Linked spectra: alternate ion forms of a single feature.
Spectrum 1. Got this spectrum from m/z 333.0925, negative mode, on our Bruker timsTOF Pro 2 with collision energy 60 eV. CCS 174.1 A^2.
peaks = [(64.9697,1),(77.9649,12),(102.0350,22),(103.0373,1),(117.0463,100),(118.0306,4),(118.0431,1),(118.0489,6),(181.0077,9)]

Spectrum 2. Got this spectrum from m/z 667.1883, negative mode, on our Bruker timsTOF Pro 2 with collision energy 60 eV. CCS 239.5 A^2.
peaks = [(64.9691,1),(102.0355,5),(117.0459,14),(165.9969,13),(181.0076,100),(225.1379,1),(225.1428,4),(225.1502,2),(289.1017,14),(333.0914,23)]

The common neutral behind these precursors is 334.0998 from 333.0925 as [M-H]-; 334.0978 from 667.1883 as [2M-H]-.
Which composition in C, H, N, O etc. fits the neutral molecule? C16H18N2O4S. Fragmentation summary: from the [2M-H]- precursor, 333.0914 C16H17N2O4S-; 289.1017 C15H17N2O2S-; 181.0076 C7H5N2O2S-; 165.9969 C7H4NO2S-; 102.0355 C7H4N-. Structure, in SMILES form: N#Cc1ccccc1S(=O)(=O)N1CCC(C2(C(=O)O)CC2)CC1.
